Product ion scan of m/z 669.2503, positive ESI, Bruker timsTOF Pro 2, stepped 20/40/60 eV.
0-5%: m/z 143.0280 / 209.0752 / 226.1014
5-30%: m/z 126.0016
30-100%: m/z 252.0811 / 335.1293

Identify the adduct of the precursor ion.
[2M+H]+
Anyone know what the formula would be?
C14H18N6O2S
Peak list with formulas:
143.0280 C5H7N2OS+; 126.0016 C5H4NOS+
Elucidated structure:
Cc1ncsc1C(=O)NC1CCN(C(=O)Nc2cn[nH]c2)CC1
Any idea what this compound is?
4-(4-methyl-1,3-thiazole-5-amido)-N-(1H-pyrazol-4-yl)piperidine-1-carboxamide
